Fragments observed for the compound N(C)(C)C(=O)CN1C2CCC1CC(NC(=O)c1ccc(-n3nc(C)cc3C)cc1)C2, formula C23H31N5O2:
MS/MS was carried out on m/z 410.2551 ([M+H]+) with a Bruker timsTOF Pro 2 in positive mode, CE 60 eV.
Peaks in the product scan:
strong (>30%): 199.087 82.065
medium (5-30%): 171.092 122.097 130.065 256.143 173.108 93.070 91.054 216.113 80.050 77.039 67.042 103.054 96.081
weak (<5%): 132.068 144.081 156.069 94.065 170.085
Ion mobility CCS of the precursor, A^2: 219.8
